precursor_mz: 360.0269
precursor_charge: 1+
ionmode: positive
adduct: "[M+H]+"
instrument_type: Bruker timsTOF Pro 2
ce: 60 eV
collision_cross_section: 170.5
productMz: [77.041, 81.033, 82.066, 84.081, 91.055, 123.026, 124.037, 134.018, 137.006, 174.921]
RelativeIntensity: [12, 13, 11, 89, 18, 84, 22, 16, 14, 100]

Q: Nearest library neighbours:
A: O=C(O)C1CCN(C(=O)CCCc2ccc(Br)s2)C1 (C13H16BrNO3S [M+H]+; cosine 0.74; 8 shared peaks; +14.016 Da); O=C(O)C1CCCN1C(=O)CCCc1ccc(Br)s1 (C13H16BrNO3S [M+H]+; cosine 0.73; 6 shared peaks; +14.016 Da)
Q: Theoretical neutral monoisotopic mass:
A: 359.0191
Q: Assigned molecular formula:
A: C14H18BrNO3S
Q: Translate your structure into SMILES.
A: CC1(C(=O)O)CCN(C(=O)CCCc2ccc(Br)s2)C1
Q: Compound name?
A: 1-[4-(5-bromothiophen-2-yl)butanoyl]-3-methylpyrrolidine-3-carboxylic acid
